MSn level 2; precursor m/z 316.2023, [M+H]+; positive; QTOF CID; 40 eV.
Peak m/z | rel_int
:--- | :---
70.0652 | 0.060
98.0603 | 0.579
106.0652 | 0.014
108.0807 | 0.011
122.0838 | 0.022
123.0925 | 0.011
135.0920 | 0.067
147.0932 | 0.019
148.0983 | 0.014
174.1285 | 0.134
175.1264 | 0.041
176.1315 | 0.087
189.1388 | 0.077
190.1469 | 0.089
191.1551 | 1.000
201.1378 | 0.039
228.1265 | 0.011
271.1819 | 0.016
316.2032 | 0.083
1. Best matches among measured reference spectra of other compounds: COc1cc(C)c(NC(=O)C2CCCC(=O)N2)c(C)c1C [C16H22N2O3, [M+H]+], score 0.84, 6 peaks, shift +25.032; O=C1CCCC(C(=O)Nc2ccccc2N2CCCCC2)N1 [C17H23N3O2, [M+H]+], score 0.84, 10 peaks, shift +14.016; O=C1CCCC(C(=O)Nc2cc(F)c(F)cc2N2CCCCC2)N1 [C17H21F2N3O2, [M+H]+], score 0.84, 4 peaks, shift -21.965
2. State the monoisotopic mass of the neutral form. 315.1947
3. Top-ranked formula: C18H25N3O2
4. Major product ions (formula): 191.1551 C12H19N2+; 174.1285 C12H16N+; 98.0603 C5H8NO+
5. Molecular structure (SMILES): c1(N2CCCCC2)ccc(C)c(NC(=O)C2CCCC(=O)N2)c1
6. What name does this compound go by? (2R)-N-[2-methyl-5-(piperidin-1-yl)phenyl]-6-oxopiperidine-2-carboxamide
